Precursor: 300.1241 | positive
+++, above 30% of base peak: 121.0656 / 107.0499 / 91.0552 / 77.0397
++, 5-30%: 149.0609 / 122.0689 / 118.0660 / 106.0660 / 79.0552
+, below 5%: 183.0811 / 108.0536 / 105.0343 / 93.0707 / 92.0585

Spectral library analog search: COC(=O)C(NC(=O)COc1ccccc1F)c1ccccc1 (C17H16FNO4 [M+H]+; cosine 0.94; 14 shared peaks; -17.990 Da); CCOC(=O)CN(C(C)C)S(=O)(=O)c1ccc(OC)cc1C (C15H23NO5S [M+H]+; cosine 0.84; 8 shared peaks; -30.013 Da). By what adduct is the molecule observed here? [M+H]+. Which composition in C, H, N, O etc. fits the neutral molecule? C17H17NO4. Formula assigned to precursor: C17H18NO4+. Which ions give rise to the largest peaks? 121.0656 C8H9O+; 107.0499 C7H7O+; 91.0552 C7H7+. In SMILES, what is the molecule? COC(=O)C(NC(=O)COc1ccccc1)c1ccccc1. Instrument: Bruker timsTOF Pro 2. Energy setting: 40 eV.
